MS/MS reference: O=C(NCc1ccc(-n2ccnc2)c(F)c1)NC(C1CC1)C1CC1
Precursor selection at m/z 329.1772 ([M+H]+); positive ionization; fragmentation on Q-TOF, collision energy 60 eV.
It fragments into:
| mz | rel_int | Annotation |
| :-: | :-: | :-: |
| 108.0373 | 22 | C7H5F+ |
| 128.0500 | 36 | C9H6N+ |
| 129.0574 | 24 |  |
| 135.0483 | 31 | C8H6FN+ |
| 148.0562 | 245 |  |
| 155.0607 | 35 | C10H7N2+ |
| 156.0687 | 85 | C10H8N2+ |
| 162.0594 | 63 | C9H7FN2+ |
| 163.0667 | 51 | C9H8FN2+ |
| 175.0669 | 86 | C10H8FN2+ |
| 176.0749 | 999 | C10H9FN2+ |
| 190.0781 | 37 | C10H9FN3+ |
| 192.0937 | 41 | C10H11FN3+ |
| 218.0728 | 379 | C11H9FN3O+ |
CCS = 191.9
